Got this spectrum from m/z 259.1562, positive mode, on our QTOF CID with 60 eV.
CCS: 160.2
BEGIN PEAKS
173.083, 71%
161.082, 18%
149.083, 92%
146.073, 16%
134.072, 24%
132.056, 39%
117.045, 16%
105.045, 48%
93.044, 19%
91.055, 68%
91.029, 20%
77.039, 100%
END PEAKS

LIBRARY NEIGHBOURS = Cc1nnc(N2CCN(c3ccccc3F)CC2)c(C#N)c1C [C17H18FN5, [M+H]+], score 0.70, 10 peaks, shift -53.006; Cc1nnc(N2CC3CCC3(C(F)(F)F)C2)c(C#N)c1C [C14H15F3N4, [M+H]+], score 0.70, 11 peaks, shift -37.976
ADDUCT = [M+H]+
FORMULA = C14H18N4O
FRAGMENTS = 173.083 C9H9N4+; 149.083 C7H9N4+; 77.039 C6H5+
SMILES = Cc1nnc(N2C3CCC2CC(O)C3)c(C#N)c1C
NAME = 3-{3-hydroxy-8-azabicyclo[3.2.1]octan-8-yl}-5,6-dimethylpyridazine-4-carbonitrile
